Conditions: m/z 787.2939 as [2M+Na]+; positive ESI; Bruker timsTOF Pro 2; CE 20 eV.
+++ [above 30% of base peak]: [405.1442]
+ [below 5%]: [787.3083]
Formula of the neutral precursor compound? C21H22N2O5
How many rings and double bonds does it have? 12
